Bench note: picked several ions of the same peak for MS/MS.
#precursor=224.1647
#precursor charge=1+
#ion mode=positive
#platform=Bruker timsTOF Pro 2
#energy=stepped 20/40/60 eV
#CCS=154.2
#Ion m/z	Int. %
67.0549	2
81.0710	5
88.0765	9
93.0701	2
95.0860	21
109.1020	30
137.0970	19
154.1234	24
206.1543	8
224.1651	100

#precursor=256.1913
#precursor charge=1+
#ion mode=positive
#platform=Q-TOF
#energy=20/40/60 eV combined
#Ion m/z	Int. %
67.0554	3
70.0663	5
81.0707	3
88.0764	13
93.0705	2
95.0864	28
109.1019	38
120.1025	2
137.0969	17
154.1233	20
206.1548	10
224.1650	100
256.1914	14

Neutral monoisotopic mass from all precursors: 255.1836 from 224.1647 as [M+H-CH3OH]+; 255.1840 from 256.1913 as [M+H]+.
{"formula": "C14H25NO3", "fragments": "from the [M+H-CH3OH]+ precursor, 154.1234 C9H16NO+, 137.0970 C9H13O+, 109.1020 C8H13+, 95.0860 C7H11+, 88.0765 C4H10NO+", "smiles": "COC(C)(CO)CNC(=O)CC1CC2CCC1C2"}
